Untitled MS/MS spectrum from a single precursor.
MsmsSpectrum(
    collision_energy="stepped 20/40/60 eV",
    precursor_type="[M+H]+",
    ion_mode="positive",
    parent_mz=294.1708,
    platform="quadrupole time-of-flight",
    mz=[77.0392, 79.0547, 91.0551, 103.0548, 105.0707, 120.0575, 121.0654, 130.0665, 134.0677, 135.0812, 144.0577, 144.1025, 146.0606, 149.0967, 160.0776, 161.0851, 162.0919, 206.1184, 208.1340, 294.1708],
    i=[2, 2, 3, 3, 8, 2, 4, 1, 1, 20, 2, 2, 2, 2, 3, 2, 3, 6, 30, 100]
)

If [M+H]+ is correct, the neutral compound is 294.1708 - 1.0073 = 293.1635 Da.
Candidate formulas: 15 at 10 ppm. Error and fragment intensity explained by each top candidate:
C16H23NO4 +2.8 ppm, 99%
C14H20FN5O -5.7 ppm, 99%
C16H24ClN3 -8.0 ppm, 60%
C9H20FN7O3 +8.0 ppm, 58%
Equal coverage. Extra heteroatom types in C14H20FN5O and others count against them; C16H23NO4 stands (+2.8 ppm, RDBE 6).
Interpreting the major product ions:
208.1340 C12H18NO2+, loss of C4H6O2
206.1184 C12H16NO2+, loss of C4H8O2
135.0812 C9H11O+, loss of C7H13NO3
121.0654 C8H9O+, loss of C8H15NO3
105.0707 C8H9+, loss of C8H15NO4
103.0548 C8H7+, loss of C8H17NO4
Bond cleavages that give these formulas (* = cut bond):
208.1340 *CN1CCOC(c2cccc(OC)c2)C1
206.1184 *CN1CCOC(c2cccc(OC)c2)C1
135.0812 *CC(*)c1cccc(OC)c1
121.0654 *C(*)c1cccc(OC)c1
Thus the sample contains (3-{[2-(3-methoxyphenyl)morpholin-4-yl]methyl}oxetan-3-yl)methanol (C16H23NO4), drawn as COc1cccc(C2CN(CC3(CO)COC3)CCO2)c1.
